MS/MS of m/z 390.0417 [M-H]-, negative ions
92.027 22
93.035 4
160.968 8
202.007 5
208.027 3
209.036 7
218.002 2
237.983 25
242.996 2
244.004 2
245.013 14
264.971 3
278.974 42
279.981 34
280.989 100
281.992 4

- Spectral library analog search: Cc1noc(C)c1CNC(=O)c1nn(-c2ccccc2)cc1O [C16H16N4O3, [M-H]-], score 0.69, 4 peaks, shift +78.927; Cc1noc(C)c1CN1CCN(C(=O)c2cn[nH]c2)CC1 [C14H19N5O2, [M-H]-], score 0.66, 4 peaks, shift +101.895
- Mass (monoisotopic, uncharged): 391.0490
- So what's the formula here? C18H15Cl2N3O3
- Which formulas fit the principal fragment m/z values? 280.989 C12H7Cl2N2O2-; 278.974 C12H5Cl2N2O2-; 245.013 C12H6ClN2O2-; 209.036 C12H5N2O2-; 160.968 C5H3Cl2N2-; 93.035 C6H5O-
- Structure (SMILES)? Cc1noc(C)c1COc1cccc(C(=O)Nc2cc(Cl)c(Cl)cn2)c1
- Compound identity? N-(4,5-dichloropyridin-2-yl)-3-[(3,5-dimethyl-1,2-oxazol-4-yl)methoxy]benzamide
- Instrument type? Bruker timsTOF Pro 2
- Energy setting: 40 eV
- CCS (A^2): 191.1
